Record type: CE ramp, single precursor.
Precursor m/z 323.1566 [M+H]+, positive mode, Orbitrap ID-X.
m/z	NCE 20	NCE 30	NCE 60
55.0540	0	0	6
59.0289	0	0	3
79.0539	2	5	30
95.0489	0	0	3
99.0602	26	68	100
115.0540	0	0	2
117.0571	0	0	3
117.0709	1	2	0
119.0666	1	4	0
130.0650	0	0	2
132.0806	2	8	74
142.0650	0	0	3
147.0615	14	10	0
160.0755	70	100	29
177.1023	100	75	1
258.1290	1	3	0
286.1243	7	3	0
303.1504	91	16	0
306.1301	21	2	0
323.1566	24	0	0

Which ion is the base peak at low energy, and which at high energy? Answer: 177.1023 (C10H13N2O+) and 99.0602 (C6H8F+), respectively.
1. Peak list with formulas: 306.1301 C17H18F2NO2+, 303.1504 C17H20FN2O2+, 177.1023 C10H13N2O+, 160.0755 C10H10NO+, 147.0615 C7H9F2O+, 132.0806 C9H10N+, 99.0602 C6H8F+, 79.0539 C6H7+
2. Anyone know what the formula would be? C17H20F2N2O2
3. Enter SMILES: NC(=O)C1Cc2ccccc2N(C(=O)C2CCCC(F)(F)C2)C1
